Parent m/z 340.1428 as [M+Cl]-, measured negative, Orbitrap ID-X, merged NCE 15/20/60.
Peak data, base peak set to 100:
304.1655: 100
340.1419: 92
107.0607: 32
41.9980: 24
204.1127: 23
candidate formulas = C14H25F2N3S (-1.1 ppm), C16H23N3O3 (-1.8 ppm), C16H26ClF2N (+4.0 ppm), C9H23N9OS (-4.0 ppm); 8 CHNOPSFCl formulas within 5 ppm
formula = C16H23N3O3
groups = amide; aniline nitrogen; carbamate; benzene ring; pyrrolidine
name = tert-butyl 3-[(2-aminophenyl)carbamoyl]pyrrolidine-1-carboxylate
smiles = CC(C)(C)OC(=O)N1CCC(C(=O)Nc2ccccc2N)C1
